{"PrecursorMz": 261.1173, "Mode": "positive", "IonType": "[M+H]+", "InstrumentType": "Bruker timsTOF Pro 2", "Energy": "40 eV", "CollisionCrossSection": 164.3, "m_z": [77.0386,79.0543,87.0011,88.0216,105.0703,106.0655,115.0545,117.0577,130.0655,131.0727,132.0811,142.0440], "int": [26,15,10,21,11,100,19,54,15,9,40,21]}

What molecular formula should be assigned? C13H16N4S. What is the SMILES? c1cccc(NC2CN(c3nc(CC)ns3)C2)c1.
